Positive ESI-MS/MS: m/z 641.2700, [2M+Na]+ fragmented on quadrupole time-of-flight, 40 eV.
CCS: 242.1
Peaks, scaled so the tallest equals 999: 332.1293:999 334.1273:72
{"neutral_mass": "309.1399", "formula": "C16H23NO3S", "fragments": "332.1293 C16H23NNaO3S+"}
